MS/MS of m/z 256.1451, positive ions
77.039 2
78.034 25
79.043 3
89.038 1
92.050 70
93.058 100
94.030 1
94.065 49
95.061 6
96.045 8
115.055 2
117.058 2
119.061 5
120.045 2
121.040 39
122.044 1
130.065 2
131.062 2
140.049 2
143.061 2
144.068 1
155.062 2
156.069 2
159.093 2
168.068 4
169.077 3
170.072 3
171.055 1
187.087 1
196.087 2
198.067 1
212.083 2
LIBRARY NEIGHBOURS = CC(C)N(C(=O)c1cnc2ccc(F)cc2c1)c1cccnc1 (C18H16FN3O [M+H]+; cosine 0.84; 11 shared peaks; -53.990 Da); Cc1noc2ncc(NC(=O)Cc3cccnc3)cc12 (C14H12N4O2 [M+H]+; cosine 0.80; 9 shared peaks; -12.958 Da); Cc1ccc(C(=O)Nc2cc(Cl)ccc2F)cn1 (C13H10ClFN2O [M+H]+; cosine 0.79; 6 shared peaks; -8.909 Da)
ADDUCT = [M+H]+
CANDIDATE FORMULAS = C15H17N3O (+2.6 ppm), C8H14FN9 (+8.6 ppm), C11H23ClFNO2 (-9.1 ppm); 11 CHNOPSFCl formulas within 10 ppm
FORMULA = C15H17N3O
SMILES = Cc1cncc(C(=O)N(c2cccnc2)C(C)C)c1
INSTRUMENT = Bruker timsTOF Pro 2
COLLISION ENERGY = 60 eV
CCS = 160.7
